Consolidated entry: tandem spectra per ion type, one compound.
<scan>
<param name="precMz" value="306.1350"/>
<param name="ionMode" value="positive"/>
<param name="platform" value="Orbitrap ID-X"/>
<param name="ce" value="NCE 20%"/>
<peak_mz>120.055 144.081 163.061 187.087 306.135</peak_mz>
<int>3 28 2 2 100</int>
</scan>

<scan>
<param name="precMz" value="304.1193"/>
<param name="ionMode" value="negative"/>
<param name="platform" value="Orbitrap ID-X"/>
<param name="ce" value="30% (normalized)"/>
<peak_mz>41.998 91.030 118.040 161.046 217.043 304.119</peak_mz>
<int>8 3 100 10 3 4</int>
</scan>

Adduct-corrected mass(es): 305.1277 from 306.1350 as [M+H]+; 305.1266 from 304.1193 as [M-H]-.
1. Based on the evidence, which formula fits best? C17H15N5O
2. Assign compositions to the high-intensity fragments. from the [M+H]+ precursor, 144.081 C10H10N+, 120.055 C6H6N3+
3. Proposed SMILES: N(CCc1c[nH]c2ccccc12)C(=O)c1ccc2nccn2n1
